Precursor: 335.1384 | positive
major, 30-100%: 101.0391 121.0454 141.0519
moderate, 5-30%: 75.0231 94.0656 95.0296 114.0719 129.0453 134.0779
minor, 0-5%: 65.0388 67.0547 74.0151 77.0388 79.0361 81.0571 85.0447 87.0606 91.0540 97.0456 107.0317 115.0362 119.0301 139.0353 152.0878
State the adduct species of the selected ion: [M+H]+. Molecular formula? C15H18F4N2O2. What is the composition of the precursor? C15H19F4N2O2+. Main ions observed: 121.0454 C5H7F2O+; 114.0719 C6H9FN+; 101.0391 C8H5+. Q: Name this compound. 4-(difluoromethyl)-N-[(1S)-1-(2,4-difluorophenyl)ethyl]-4-hydroxypiperidine-1-carboxamide. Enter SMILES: CC(NC(=O)N1CCC(O)(C(F)F)CC1)c1ccc(F)cc1F. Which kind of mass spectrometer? Bruker timsTOF Pro 2. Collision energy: 60 eV. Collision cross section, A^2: 172.8.
